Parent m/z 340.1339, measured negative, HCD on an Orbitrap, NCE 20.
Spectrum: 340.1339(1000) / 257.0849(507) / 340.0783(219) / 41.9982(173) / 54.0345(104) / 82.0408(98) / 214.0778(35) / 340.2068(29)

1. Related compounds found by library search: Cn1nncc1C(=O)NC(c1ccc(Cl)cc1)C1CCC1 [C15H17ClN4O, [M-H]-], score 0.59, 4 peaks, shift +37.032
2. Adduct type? [M-H]-
3. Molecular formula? C16H16FN7O
4. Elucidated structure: Cn1nncc1C(=O)NC1CCc2nnc(-c3ccc(F)cc3)n2C1
